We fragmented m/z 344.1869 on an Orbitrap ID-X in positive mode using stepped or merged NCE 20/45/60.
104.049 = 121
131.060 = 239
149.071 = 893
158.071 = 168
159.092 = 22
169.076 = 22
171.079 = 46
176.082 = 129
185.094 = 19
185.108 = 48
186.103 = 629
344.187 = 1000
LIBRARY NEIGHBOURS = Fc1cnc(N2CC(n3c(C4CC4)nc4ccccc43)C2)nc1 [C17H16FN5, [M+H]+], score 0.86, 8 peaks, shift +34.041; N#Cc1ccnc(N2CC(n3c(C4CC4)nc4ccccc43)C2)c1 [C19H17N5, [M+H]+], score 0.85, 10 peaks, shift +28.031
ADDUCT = [M+H]+
FORMULA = C21H21N5
SMILES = Cc1cc(C)c(C#N)c(N2CC(n3c(C4CC4)nc4ccccc43)C2)n1
